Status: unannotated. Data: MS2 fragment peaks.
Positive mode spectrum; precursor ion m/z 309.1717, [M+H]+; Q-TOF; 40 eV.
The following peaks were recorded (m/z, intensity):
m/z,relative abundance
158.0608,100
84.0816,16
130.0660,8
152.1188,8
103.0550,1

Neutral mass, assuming [M+H]+: 309.1717 - 1.0073 = 308.1644 Da.
For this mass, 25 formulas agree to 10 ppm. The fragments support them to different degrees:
C15H21FN4O2 -1.4 ppm, 100%
C18H20N4O +2.3 ppm, 100%
C16H25N2O2P -3.1 ppm, 100%
C8H18F2N10O +3.6 ppm, 100%
Tie-break: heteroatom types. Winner C18H20N4O (+2.3 ppm, RDBE 11); runner-up C15H21FN4O2 needs more element kinds.
Fragment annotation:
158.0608 C10H8NO+, loss of C8H13N3
152.1188 C8H14N3+, loss of C10H7NO
130.0660 C9H8N+, loss of C9H13N3O; indolylmethyl (quinolinium)
84.0816 C5H10N+, loss of C13H11N3O; tetrahydropyridinium (piperidine type)
Suggested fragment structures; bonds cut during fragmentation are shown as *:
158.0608 *C(=O)c1c(C)[nH]c2ccccc12
152.1188 *N1CCCC(n2cccn2)C1
130.0660 *c1c(C)[nH]c2ccccc12
84.0816 *C1CCCN(*)C1
Answer: C18H20N4O, C1(n2cccn2)CCCN(C(=O)c2c(C)[nH]c3ccccc23)C1
